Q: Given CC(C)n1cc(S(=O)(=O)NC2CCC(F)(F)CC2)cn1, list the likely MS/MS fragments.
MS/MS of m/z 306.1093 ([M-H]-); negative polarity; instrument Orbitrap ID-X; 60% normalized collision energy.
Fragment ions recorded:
109.0766 ... 999; 67.0296 ... 485; 77.9650 ... 251; 63.9619 ... 221; 214.0648 ... 89; 173.0384 ... 66; 112.0563 ... 64; 93.0452 ... 55; 132.0624 ... 48; 65.0140 ... 44; 188.0491 ... 42; 64.9697 ... 24; 66.0344 ... 23.
